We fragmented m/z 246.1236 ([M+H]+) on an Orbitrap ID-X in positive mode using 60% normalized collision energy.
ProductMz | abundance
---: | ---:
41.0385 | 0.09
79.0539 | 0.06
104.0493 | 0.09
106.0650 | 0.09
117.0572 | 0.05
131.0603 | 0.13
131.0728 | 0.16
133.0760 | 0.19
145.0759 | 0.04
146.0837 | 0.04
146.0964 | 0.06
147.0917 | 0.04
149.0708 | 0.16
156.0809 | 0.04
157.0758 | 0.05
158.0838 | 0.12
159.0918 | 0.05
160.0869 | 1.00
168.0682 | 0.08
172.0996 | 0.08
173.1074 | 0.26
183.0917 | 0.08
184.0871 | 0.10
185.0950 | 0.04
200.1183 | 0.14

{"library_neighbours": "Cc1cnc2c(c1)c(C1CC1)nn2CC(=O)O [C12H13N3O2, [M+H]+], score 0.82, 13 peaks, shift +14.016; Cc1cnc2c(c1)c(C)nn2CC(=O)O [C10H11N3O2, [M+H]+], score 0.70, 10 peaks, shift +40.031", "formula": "C13H15N3O2", "neutral_losses": "CH2O2 (formic acid (or H2O + CO)) to 200.1183", "smiles": "Cc1cc(C)c2c(C3CC3)nn(CC(=O)O)c2n1"}
